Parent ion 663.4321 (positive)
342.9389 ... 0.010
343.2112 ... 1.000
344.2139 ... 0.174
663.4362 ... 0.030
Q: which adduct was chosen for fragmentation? [2M+Na]+
Top-ranked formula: C17H28N4O2
Formula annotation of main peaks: 343.2112 C17H28N4NaO2+
Instrument: Bruker timsTOF Pro 2
Collision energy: 20/40/60 eV combined
Collision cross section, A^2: 259.9
